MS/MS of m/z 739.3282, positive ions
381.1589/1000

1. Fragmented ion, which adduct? [2M+Na]+
2. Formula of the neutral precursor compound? C20H23FN2O3
3. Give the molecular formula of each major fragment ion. 381.1589 C20H23FN2NaO3+
4. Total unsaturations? 10
5. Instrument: Bruker timsTOF Pro 2
6. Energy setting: 20/40/60 eV combined
7. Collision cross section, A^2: 291.3
